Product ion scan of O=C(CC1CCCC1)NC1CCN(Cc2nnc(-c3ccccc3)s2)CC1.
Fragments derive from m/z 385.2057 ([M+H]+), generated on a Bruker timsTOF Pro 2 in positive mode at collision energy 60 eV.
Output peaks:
180.1393 100.0
70.0666 80.0
83.0868 65.6
113.1082 50.9
194.1539 13.5
111.0816 9.5
121.0119 7.4
96.0818 6.5
223.1808 4.8
Ion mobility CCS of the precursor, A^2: 200.5
